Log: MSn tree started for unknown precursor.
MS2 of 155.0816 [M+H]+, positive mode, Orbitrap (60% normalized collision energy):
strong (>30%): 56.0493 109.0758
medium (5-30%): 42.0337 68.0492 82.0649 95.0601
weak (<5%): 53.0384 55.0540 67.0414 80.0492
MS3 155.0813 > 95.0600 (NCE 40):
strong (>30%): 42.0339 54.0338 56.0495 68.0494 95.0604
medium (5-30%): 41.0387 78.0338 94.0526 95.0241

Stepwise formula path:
C7H11N2O2+ -(C2H4O2)-> C5H7N2+
Question: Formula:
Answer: C7H10N2O2
Question: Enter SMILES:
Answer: Cc1c(CC(=O)O)cnn1C
